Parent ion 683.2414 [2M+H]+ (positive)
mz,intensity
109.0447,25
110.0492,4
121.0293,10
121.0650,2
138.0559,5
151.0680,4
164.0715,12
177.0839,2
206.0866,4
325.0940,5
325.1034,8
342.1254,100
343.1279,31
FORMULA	C18H16FN3O3
SMILES	CC(Oc1ccc(C(N)=O)cc1)c1nc(Cc2ccc(F)cc2)no1
INSTRUMENT	Bruker timsTOF Pro 2
COLLISION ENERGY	stepped 20/40/60 eV
CCS	244.6
